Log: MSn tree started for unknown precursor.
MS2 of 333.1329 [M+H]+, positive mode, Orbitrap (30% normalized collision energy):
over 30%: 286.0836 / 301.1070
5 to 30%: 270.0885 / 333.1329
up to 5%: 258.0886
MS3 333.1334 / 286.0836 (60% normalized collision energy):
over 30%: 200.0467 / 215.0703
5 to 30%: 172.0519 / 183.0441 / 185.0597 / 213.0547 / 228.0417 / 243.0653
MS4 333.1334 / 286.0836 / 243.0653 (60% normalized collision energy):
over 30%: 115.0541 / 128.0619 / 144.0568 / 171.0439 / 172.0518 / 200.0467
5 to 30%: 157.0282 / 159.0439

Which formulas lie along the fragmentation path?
C18H21O6+, minus C2H7O gives C16H14O5+, minus C2H3O gives C14H11O4+
Formula: C18H20O6
Smiles: COC(=O)c1ccc(OC)c(-c2c(OC)cc(OC)cc2OC)c1
